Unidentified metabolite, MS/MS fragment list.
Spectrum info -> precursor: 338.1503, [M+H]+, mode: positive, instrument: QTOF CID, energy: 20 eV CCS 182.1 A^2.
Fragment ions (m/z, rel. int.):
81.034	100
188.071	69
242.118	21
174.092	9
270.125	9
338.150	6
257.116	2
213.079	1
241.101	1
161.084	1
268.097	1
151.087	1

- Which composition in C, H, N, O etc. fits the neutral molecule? C19H19N3O3
- SMILES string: CCOc1ccc2cc(C(=O)N(CCC#N)Cc3ccco3)[nH]c2c1
